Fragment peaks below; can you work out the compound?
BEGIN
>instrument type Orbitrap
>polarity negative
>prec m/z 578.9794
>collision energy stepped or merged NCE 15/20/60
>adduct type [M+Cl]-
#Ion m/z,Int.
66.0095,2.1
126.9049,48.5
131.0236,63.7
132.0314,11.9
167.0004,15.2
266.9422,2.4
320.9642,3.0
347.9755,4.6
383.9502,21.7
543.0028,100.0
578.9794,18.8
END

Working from [M+Cl]-: M = 578.9794 - 34.9694 = 544.0100 Da.
Allowing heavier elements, C18H18ClIN6O4 fits at -4.2 ppm (RDBE 12).
Subformula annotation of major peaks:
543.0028 C18H17ClIN6O4-, loss of hydrogen chloride (ClH)
347.9755 C12H7IN5-, loss of C6H11Cl2NO4
167.0004 C5H2ClN5-, loss of C13H16ClINO4
132.0314 C5H2N5-, loss of C13H16Cl2INO4
131.0236 C5HN5-, loss of C13H17Cl2INO4
126.9049 I-, loss of C18H18Cl2N6O4; iodide
Cleavage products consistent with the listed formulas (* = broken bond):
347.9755 *c1nc(NCc2cccc(I)c2)c2ncn(*)c2n1
167.0004 *Nc1nc(Cl)nc2c1ncn2*
The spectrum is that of 2-Cl-IB-Meca, C18H18ClIN6O4, SMILES CNC(=O)C1OC(n2cnc3c(NCc4cccc(I)c4)nc(Cl)nc32)C(O)C1O.
